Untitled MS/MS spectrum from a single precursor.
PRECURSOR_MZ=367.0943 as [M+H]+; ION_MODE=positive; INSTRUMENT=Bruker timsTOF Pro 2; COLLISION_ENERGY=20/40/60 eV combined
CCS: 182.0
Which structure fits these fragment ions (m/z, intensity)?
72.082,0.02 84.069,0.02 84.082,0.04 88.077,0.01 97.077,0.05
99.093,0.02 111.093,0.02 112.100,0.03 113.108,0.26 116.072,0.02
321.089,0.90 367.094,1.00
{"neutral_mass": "366.0861", "neutral_losses": "CH2O2 (formic acid (or H2O + CO)) to 321.089", "formula": "C14H17F3N2O4S", "rdbe": "6", "smiles": "CC(C(=O)O)N1CCN(S(=O)(=O)c2cccc(C(F)(F)F)c2)CC1"}
